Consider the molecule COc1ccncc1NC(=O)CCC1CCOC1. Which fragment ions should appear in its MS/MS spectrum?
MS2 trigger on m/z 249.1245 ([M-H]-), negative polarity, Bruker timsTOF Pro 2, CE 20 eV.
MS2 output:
mass      rel. int.
108.033   7
123.055   3
132.031   4
135.019   24
217.098   100
234.098   2
249.125   66
